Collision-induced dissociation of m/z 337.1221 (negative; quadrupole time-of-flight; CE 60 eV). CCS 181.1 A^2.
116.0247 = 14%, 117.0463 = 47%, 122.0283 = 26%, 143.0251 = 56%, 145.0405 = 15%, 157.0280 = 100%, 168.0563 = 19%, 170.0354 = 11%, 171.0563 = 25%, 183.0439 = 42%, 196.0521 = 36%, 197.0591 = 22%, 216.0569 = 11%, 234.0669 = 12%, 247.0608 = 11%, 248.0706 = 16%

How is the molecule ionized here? [M-H]-. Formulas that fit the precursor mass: C17H15FN6O (+0.7 ppm), C17H18N6S (-5.9 ppm), C13H20F6O3 (-6.8 ppm); 69 CHNOPSFCl formulas within 10 ppm. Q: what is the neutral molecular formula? C17H15FN6O. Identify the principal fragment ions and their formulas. 168.0563 C10H6N3-, 117.0463 C7H5N2-. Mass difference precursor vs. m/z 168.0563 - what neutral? C7H8FN3O. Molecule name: N-[5-(5-cyclopropyl-1H-1,2,3,4-tetrazol-1-yl)-2-fluorophenyl]-6-methylpyridine-3-carboxamide. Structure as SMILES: Cc1ccc(C(=O)Nc2cc(-n3nnnc3C3CC3)ccc2F)cn1.
